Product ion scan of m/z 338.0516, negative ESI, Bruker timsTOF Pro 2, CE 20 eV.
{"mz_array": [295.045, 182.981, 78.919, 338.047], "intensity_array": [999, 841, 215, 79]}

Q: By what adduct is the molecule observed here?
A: [M-H]-
Q: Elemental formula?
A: C14H18BrN3O2
Q: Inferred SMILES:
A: c1(C(C)C(=O)NC2CCN(C(N)=O)C2)ccc(Br)cc1
